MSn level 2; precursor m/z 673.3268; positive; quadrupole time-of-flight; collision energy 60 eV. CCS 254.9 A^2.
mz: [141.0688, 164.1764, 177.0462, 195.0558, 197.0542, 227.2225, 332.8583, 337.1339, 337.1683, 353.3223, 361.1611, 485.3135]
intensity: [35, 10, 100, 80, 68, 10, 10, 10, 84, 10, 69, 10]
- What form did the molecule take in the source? [2M+H]+
- Monoisotopic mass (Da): 336.1605
- Elemental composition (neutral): C18H25ClN2O2
- What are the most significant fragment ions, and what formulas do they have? 337.1683 C18H26ClN2O2+, 177.0462 C11H10Cl+, 141.0688 C11H9+
- Write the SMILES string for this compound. CNCC1CCN(C(=O)C2(c3ccccc3Cl)CCOCC2)C1
